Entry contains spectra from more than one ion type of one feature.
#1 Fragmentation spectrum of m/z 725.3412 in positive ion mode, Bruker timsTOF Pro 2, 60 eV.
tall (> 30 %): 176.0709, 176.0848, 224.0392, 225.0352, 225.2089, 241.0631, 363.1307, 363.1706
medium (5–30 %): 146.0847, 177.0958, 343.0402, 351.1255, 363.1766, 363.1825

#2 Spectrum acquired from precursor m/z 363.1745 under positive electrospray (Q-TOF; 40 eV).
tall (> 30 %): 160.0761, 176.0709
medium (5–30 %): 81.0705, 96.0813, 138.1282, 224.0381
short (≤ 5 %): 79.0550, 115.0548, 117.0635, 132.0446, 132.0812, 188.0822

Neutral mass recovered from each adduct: 362.1670 from 725.3412 as [2M+H]+, 362.1672 from 363.1745 as [M+H]+.
1. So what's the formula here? C19H26N2O3S
2. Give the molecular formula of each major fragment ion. from the [M+H]+ precursor, 224.0381 C10H10NO3S+; 160.0761 C10H10NO+; 138.1282 C9H16N+; 96.0813 C6H10N+; 81.0705 C6H9+
3. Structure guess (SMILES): O=C1CCCN1c1ccc(S(=O)(=O)N2CCCC3CCCCC32)cc1
